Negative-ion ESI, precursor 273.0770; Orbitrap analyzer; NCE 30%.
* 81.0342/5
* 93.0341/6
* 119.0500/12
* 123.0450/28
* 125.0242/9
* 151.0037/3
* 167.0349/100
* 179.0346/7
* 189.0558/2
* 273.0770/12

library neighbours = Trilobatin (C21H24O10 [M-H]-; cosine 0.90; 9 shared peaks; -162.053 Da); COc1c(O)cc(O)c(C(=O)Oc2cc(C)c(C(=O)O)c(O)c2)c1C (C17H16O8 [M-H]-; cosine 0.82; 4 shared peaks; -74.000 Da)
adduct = [M-H]-
candidate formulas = C7H16ClFN4O4 (-0.5 ppm), C15H14O5 (+0.6 ppm), C6H16F2N6S2 (-1.2 ppm), C8H11F5N4O (-3.7 ppm), C16H10N4O (-4.3 ppm); 18 CHNOPSFCl formulas within 5 ppm
formula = C15H14O5
precursor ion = C15H13O5-
name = phloretin
smiles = O=C(CCc1ccc(O)cc1)c1c(O)cc(O)cc1O
reported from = Vicia faba, Malus pumila, Malus domestica, Punica granatum and others
